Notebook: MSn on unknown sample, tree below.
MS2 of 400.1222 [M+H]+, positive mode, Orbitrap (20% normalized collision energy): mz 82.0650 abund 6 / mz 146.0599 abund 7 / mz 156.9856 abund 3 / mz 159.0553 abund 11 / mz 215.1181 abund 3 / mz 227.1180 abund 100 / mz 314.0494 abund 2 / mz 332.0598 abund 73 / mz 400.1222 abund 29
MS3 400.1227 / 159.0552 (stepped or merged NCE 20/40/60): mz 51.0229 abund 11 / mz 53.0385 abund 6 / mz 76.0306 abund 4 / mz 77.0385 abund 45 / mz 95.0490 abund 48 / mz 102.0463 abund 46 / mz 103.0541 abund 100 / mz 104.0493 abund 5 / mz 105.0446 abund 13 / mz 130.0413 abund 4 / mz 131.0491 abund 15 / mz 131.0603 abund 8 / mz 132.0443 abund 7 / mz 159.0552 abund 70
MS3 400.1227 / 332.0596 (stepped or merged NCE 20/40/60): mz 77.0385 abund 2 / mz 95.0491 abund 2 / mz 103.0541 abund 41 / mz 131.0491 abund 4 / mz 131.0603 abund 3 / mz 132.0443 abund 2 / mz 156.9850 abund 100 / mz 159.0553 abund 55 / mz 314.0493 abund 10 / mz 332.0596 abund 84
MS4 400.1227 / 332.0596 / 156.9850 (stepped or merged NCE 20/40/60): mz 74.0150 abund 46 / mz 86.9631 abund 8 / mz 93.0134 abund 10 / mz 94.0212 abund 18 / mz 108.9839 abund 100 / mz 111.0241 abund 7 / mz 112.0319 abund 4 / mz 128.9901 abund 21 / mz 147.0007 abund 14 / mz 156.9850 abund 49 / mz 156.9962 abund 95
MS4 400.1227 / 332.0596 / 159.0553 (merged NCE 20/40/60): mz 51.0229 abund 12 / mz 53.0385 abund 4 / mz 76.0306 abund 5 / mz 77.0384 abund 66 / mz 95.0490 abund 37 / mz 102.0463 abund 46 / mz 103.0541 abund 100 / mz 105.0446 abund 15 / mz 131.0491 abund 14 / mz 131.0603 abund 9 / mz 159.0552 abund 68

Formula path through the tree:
C21H20ClFN3O2+, minus C12H13ClFNO gives C9H7N2O+
C21H20ClFN3O2+, minus C5H8 gives C16H12ClFN3O2+, minus C9H9N3O gives C7H3ClFO+
C21H20ClFN3O2+, minus C5H8 gives C16H12ClFN3O2+, minus C7H5ClFNO gives C9H7N2O+
1. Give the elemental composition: C21H19ClFN3O2
2. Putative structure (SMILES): O=C(NCc1nn(C2CCCC2)c(=O)c2ccccc12)c1c(F)cccc1Cl
